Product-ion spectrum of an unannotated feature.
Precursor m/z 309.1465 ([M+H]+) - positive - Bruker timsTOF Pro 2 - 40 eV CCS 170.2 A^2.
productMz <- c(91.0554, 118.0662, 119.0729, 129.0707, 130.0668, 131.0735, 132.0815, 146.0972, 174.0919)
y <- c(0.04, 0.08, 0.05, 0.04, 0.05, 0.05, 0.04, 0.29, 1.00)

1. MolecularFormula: C16H16N6O
2. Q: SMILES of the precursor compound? O=C1CCCN1c1cccc(CNc2ncnc3[nH]ncc23)c1
